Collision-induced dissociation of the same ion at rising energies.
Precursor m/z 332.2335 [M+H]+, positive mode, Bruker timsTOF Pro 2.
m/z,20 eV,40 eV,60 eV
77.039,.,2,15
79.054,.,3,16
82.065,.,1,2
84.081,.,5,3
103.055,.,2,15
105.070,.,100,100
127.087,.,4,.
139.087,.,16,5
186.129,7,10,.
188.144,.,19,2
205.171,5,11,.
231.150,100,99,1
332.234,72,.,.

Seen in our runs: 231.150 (C14H19N2O+) tops the low-energy scan, 105.070 (C8H9+) tops the high-energy scan.
{"fragments": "231.150 C14H19N2O+, 205.171 C13H21N2+, 188.144 C13H18N+, 139.087 C7H11N2O+, 105.070 C8H9+, 103.055 C8H7+, 79.054 C6H7+, 77.039 C6H5+", "formula": "C19H29N3O2", "smiles": "O=C(NCC1CCN(CCc2ccccc2)C1)NCC1(O)CCC1"}
